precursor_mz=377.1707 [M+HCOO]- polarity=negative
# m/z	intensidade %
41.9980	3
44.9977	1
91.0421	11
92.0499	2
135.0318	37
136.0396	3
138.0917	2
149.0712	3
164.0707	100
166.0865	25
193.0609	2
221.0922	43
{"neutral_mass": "332.1736", "candidate_formulas": "C18H27ClF2O (+1.9 ppm), C16H26F2N2OS (-2.7 ppm), C18H24N2O4 (-3.3 ppm); 18 CHNOPSFCl formulas within 5 ppm", "formula": "C18H24N2O4", "fragments": "221.0922 C11H13N2O3-, 164.0707 C9H10NO2-, 135.0318 C7H5NO2-", "diagnostic_ions": "41.9980 = cyanate", "smiles": "CCOC(=O)c1cccc(NC(=O)CNC(=O)C2CCCCC2)c1", "instrument": "Orbitrap ID-X", "collision_energy": "NCE 60"}
